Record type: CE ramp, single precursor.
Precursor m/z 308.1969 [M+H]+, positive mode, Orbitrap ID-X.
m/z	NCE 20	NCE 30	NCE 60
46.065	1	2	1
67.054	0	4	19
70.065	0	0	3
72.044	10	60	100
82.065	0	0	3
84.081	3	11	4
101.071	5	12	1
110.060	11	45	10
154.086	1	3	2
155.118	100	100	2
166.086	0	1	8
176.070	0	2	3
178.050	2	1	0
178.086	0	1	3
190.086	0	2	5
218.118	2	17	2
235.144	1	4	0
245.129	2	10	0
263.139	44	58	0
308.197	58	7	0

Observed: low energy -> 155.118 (C8H15N2O+) base peak; high energy -> 72.044 (C3H6NO+) base peak.
fragments	263.139 C14H19N2O3+, 245.129 C14H17N2O2+, 218.118 C13H16NO2+, 155.118 C8H15N2O+, 110.060 C6H8NO+, 101.071 C4H9N2O+, 84.081 C5H10N+, 72.044 C3H6NO+
formula	C16H25N3O3
smiles	COc1cc(NC2CCCN(C(=O)N(C)C)C2)cc(OC)c1
